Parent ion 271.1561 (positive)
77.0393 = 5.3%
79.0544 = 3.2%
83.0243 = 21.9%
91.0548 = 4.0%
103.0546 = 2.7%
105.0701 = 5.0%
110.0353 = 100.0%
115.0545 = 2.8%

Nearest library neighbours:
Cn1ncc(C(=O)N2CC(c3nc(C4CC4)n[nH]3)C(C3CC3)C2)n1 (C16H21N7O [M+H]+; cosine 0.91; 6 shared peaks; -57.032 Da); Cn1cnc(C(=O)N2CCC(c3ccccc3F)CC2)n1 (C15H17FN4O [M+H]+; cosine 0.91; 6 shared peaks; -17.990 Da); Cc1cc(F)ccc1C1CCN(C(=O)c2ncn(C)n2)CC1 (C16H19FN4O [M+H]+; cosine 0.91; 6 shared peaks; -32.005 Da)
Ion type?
[M+H]+
Monoisotopic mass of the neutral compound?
270.1481
Formula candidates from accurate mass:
C15H18N4O (+2.8 ppm), C14H23ClN2O (-4.0 ppm), C15H26S2 (+4.6 ppm), C10H18F4N4 (+7.6 ppm); 16 CHNOPSFCl formulas within 10 ppm
Elemental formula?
C15H18N4O
State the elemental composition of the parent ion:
C15H19N4O+
Does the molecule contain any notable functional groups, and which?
amide, benzene ring
Structure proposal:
Cn1cnc(C(=O)N2CC(C)(C)C2c2ccccc2)n1
Which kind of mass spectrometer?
Bruker timsTOF Pro 2
Collision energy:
60 eV
CCS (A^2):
162.3
